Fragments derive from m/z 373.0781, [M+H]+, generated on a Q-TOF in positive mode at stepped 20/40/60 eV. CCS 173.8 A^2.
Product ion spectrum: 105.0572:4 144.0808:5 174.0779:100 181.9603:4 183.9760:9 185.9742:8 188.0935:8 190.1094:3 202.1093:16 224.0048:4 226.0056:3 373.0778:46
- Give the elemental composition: C16H17BrN6
- SMILES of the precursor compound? Cn1ncc2c(NC3CCN(c4ccccc4Br)C3)ncnc21
